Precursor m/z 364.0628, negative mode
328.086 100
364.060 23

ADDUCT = [M+Cl]-
FORMULA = C14H19NO6S
SMILES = O=S1(=O)CCC(NC(=O)c2cc(OC)c(OC)c(OC)c2)C1
INSTRUMENT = Orbitrap ID-X
COLLISION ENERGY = NCE 20%
